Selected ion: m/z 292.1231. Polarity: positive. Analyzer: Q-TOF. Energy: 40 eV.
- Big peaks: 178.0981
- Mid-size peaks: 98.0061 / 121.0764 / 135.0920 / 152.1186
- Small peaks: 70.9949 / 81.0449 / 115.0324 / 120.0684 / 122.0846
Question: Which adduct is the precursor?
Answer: [M+H]+
Question: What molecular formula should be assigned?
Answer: C13H17N5OS
Question: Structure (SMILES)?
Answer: O=C(NCc1cscn1)NCC1CCn2ccnc2C1
Question: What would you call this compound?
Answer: 3-({5H,6H,7H,8H-imidazo[1,2-a]pyridin-7-yl}methyl)-1-[(1,3-thiazol-4-yl)methyl]urea
